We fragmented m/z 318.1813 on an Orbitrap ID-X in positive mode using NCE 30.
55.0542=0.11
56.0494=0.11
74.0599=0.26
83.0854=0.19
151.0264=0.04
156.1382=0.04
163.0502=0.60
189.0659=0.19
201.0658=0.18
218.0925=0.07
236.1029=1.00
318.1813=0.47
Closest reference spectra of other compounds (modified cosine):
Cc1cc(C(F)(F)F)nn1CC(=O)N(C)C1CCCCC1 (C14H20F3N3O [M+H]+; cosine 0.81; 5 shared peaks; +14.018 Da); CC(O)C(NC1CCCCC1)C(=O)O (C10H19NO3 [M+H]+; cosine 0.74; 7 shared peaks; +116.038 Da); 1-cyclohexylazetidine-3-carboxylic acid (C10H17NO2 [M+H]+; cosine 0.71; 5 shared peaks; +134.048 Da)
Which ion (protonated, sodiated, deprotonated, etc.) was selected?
[M+H]+
State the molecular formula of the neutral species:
C17H23N3O3
Structure, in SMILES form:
OC(CNC1CCCCC1)COc1ccc(-c2nnco2)cc1
